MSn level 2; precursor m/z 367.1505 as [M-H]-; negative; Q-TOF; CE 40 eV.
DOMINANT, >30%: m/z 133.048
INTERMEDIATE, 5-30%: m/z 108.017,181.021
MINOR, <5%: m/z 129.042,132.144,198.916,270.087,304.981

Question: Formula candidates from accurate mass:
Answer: C18H25FN2O3S (+2.1 ppm), C18H20N6O3 (-5.2 ppm), C18H25F5S (-5.3 ppm); 82 CHNOPSFCl formulas within 10 ppm
Question: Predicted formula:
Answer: C18H25FN2O3S
Question: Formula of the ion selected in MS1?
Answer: C18H24FN2O3S-
Question: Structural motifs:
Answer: amide; sulfonamide; benzene ring; pyrrolidine; aryl fluoride
Question: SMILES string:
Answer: c1cc(F)cc2c1C(NC(=O)C1CCCN1S(=O)(=O)CCCC)CC2
